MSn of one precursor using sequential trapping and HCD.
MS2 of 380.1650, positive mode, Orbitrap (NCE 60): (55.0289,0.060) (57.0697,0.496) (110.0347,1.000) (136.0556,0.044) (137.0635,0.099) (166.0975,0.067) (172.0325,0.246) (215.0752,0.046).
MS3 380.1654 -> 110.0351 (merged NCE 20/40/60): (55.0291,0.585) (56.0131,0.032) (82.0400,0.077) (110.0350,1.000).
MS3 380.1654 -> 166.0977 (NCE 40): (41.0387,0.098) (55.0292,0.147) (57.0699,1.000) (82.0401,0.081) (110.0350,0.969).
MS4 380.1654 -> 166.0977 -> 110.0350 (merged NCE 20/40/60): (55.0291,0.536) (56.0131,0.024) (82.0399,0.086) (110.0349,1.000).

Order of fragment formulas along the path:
C18H24ClFN5O+ -(C14H20ClFN2)-> C4H4N3O+
C18H24ClFN5O+ -(C10H12ClFN2)-> C8H12N3O+ -(C4H8)-> C4H4N3O+
ADDUCT: [M+H]+
FORMULA: C18H23ClFN5O
SMILES: CC(C)Cn1cc(NC(=O)N2CCN(c3ccc(F)cc3Cl)CC2)cn1
